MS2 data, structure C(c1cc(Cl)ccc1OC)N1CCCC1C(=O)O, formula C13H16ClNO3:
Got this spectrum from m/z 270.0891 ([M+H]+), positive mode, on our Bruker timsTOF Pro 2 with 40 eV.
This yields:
High (30-100%): m/z 125.0158
Mid (5-30%): m/z 89.0395 91.0551 127.0316 155.0264
Low (0-5%): m/z 99.0006 153.0220
